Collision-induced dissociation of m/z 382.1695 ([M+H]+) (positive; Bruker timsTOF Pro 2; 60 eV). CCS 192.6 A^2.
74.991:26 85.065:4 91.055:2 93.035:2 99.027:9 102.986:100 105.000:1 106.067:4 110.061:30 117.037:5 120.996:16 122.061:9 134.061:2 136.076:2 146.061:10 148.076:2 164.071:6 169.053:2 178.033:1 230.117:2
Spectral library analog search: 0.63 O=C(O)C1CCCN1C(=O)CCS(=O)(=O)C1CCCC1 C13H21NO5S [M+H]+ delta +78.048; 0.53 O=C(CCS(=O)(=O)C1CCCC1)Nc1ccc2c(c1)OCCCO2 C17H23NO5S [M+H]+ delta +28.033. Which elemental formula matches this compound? C19H27NO5S. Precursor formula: C19H28NO5S+. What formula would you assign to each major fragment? 110.061 C6H8NO+, 102.986 C3H3O2S+, 74.991 C2H3OS+. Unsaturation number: 7. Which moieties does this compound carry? amide, sulfone, benzene ring. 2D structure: C1(S(=O)(=O)CCC(=O)Nc2cccc(OCC3CCCO3)c2)CCCC1. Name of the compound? 3-(cyclopentanesulfonyl)-N-{3-[(oxolan-2-yl)methoxy]phenyl}propanamide.
